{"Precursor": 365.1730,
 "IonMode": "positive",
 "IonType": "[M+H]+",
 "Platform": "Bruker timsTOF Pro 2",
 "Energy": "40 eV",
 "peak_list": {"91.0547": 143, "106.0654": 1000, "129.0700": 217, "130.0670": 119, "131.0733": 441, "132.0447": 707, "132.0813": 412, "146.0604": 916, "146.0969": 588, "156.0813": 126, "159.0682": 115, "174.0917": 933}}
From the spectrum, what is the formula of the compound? C19H20N6O2. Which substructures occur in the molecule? amide; benzene ring; pyrimidine. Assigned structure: Cc1cc(C)n2nc(C(=O)NCc3cccc(NC(=O)C4CC4)c3)nc2n1.
